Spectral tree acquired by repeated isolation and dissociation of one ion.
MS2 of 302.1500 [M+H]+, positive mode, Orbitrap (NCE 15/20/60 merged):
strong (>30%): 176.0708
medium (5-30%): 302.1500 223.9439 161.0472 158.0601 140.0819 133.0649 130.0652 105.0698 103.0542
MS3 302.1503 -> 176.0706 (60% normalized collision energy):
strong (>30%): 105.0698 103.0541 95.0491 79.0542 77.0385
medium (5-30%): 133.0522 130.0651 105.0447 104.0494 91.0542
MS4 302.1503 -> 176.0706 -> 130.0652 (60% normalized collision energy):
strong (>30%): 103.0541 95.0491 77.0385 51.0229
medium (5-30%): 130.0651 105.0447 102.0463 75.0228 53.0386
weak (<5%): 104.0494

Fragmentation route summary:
C16H20N3O3+ -(C6H10N2O)-> C10H10NO2+ -(CH2O2)-> C9H8N+
1. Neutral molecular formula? C16H19N3O3
2. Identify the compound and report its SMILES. CCc1onc(C)c1NC(=O)N1CCc2ccc(O)cc2C1
